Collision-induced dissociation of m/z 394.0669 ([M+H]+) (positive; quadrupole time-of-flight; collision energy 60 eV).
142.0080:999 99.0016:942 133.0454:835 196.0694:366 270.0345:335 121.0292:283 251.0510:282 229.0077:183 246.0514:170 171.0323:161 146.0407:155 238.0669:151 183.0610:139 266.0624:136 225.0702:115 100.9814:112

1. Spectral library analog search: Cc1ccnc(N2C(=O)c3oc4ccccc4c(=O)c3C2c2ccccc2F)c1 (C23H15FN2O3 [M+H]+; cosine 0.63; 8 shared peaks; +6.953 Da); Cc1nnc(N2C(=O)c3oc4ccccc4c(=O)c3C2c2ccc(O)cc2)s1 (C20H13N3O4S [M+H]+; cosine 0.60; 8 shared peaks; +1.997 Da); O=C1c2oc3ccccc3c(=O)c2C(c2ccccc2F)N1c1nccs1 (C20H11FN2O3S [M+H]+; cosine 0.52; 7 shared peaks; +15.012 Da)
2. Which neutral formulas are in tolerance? C10H18F6NO4PS (-0.5 ppm), C20H12FN3O3S (+3.3 ppm), C13H19Cl2F2NO6 (+9.9 ppm); 187 CHNOPSFCl formulas within 10 ppm
3. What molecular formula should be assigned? C20H12FN3O3S
4. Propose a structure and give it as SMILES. Cc1nnc(N2C(=O)c3oc4ccccc4c(=O)c3C2c2ccc(F)cc2)s1
